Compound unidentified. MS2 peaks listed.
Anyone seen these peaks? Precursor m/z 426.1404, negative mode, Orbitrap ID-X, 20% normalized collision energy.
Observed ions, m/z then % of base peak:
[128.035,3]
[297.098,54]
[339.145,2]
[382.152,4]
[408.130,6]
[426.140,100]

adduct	[M-H]-
neutral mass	427.1492
neutral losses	H2O (water) to 408.130; CO2 (carbon dioxide) to 382.152
formula	C20H21N5O6
rdbe	13
smiles	NC1=NC(=O)C2C(CCc3ccc(C(=O)NC(CCC(=O)O)C(=O)O)cc3)=CN=C2N1
name	Pemetrexed (disodium hemipenta
